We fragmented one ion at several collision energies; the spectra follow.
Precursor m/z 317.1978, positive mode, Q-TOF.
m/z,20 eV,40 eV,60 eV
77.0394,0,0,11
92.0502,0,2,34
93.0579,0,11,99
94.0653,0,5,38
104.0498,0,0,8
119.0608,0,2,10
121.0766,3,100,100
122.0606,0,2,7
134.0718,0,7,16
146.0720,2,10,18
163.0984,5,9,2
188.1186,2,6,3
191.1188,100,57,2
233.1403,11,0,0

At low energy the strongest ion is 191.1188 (C11H15N2O+), but at high energy 121.0766 (C7H9N2+) outgrows it.
Adduct	[M+H]+
Fragments	233.1403 C12H17N4O+; 191.1188 C11H15N2O+; 146.0720 C8H8N3+; 134.0718 C7H8N3+; 121.0766 C7H9N2+; 94.0653 C6H8N+; 93.0579 C6H7N+; 92.0502 C6H6N+
Formula	C17H24N4O2
Smiles	O=C(CCC)Nc1cccc(NCc2noc(CC(C)C)n2)c1
